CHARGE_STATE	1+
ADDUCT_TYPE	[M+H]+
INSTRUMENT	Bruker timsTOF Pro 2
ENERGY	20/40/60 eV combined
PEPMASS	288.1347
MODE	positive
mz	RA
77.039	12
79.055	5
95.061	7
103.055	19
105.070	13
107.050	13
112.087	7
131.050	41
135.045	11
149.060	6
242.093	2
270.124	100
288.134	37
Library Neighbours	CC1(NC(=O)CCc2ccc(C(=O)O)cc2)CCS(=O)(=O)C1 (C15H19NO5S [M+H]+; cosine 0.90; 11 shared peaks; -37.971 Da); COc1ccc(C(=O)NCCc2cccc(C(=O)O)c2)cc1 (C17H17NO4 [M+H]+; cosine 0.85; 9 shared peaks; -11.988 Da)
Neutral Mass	287.1270
Formula	C15H17N3O3
Fragments	270.124 C15H16N3O2+; 131.050 C9H7O+; 107.050 C7H7O+; 105.070 C8H9+; 103.055 C8H7+
Neutral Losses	H2O (water) to 270.124
Smiles	CCn1cc(NC(=O)CCc2ccc(C(=O)O)cc2)cn1
